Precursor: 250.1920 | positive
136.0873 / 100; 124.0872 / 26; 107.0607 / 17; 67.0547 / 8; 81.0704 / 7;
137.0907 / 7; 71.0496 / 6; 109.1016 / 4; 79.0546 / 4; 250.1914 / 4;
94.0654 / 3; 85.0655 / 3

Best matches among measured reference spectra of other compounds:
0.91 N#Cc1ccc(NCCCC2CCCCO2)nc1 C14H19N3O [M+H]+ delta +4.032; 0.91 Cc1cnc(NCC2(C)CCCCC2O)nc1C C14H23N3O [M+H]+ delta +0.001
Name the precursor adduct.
[M+H]+
Proposed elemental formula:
C14H23N3O
Tentative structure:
Cc1cc(C)nc(NCCCC2CCCCO2)n1
Library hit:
4,6-dimethyl-N-[3-(oxan-2-yl)propyl]pyrimidin-2-amine
MS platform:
Bruker timsTOF Pro 2
Which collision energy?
40 eV
Collision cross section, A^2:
157.0
